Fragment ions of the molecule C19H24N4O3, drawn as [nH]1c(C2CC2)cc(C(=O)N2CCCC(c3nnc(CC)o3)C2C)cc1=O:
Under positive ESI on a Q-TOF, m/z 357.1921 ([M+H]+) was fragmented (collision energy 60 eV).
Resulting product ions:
big peaks, >30%: 106.066 [C7H8N+] 79.055 [C6H7+] 77.039 [C6H5+] | mid-size peaks, 5-30%: 134.060 [C8H8NO+] 91.055 107.049 [C7H7O+] 151.088 [C8H11N2O+] 179.119 [C10H15N2O+] 119.037 105.035 [C7H5O+] 162.055 [C9H8NO2+] 68.050 [C4H6N+] 116.050 [C8H6N+] | small peaks, <5%: 80.050 [C5H6N+] 89.039 78.034 [C5H4N+] 187.049 132.044 [C8H6NO+] 140.050 154.065
